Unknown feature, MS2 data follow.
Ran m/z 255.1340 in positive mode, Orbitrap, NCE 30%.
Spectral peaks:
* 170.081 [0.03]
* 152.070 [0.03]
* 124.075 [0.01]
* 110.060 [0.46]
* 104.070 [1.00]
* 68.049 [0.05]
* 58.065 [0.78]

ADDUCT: [M+H]+
FORMULA: C12H18N2O4
SMILES: Cc1noc(C)c1CCC(=O)N(C)C(C)C(=O)O
